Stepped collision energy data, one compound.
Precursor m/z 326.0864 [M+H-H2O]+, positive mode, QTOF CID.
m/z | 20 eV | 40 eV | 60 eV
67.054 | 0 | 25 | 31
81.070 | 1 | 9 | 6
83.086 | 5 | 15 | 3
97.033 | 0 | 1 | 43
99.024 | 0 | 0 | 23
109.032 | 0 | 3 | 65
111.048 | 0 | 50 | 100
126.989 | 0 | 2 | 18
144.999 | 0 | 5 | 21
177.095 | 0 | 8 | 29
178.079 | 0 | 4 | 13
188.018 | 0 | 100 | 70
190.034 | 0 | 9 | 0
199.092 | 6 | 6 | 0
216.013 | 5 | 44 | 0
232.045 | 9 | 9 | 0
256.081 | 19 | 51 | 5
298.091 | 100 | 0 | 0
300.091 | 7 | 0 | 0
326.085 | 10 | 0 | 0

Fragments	298.091 C14H17FNO3S+; 256.081 C12H15FNO2S+; 216.013 C8H7FNO3S+; 188.018 C7H7FNO2S+; 144.999 C5H4FNOS+; 126.989 C5H2FNS+; 83.086 C6H11+; 67.054 C5H7+
Formula	C15H18FNO5S
Name	1-{[(2-fluoro-5-methanesulfonylphenyl)carbamoyl]methyl}cyclopentane-1-carboxylic acid
Smiles	CS(=O)(=O)c1ccc(F)c(NC(=O)CC2(C(=O)O)CCCC2)c1
